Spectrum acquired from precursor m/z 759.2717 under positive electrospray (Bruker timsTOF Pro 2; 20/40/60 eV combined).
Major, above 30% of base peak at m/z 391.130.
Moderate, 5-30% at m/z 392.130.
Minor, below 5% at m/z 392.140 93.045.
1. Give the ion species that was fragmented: [2M+Na]+
2. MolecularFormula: C20H21ClN4O
3. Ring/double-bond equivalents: 12
4. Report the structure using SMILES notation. n1cccc2[nH]cc(C(=O)NCC3CCN(c4cc(Cl)ccc4C)C3)c12
